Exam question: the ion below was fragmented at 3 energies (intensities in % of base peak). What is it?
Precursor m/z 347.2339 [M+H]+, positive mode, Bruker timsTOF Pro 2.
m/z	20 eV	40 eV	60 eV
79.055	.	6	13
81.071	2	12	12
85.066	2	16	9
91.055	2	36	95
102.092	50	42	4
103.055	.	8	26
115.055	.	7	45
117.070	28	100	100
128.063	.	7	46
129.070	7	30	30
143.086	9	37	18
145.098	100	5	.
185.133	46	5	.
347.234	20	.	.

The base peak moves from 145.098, C6H13N2O2+, at the lowest energy to 117.070, C9H9+, at the highest.
Which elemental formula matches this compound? C20H30N2O3. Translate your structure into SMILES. C1CC(NC(=O)NC(c2ccccc2)C2(CO)CCCCC2)CCO1. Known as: 1-{[1-(hydroxymethyl)cyclohexyl](phenyl)methyl}-3-(oxan-4-yl)urea.
